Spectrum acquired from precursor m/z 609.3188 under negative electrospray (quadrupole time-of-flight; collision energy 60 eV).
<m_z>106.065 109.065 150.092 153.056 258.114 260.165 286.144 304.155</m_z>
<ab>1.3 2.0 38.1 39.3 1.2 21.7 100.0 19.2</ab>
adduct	[2M-H]-
formula	C17H23NO4
fragments	304.155 C17H22NO4-; 286.144 C17H20NO3-; 260.165 C16H22NO2-; 153.056 C8H9O3-; 150.092 C9H12NO-
smiles	CCOCc1cccc(NC(=O)C2CCC(C(=O)O)CC2)c1
